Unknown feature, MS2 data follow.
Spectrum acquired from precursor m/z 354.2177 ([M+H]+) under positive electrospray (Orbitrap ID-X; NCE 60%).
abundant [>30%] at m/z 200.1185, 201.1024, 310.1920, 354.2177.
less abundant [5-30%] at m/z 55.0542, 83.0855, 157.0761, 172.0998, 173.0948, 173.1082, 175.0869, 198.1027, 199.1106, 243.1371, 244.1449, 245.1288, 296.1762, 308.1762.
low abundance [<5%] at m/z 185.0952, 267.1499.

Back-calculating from [M+H]+, 354.2177 - 1.0073 yields a neutral mass of 353.2104 Da.
Filtering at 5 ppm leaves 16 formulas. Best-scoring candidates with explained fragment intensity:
C21H27N3O2 +0.3 ppm, 100%
C11H25F2N9O2 +1.4 ppm, 84%
C16H28ClN7 +2.7 ppm, 60%
C14H24FN9O +4.6 ppm, 95%
C11H28FN9OS -4.9 ppm, 60%
Result: C21H27N3O2 explains the most MS/MS signal at +0.3 ppm, RDBE 10.
Interpreting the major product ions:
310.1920 C19H24N3O+, loss of C2H4O
244.1449 C14H18N3O+, loss of C7H10O
201.1024 C12H13N2O+, loss of C9H15NO
200.1185 C12H14N3+, loss of C9H14O2
157.0761 C10H9N2+, loss of C11H19NO2
83.0855 C6H11+, loss of C15H17N3O2
55.0542 C4H7+, loss of C17H21N3O2
Conclusion: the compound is Cc1cc(N2CCOCC2)nc2ccc(NC(=O)C3CCCCC3)cc12, formula C21H27N3O2.
How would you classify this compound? Aminoquinolines and derivatives
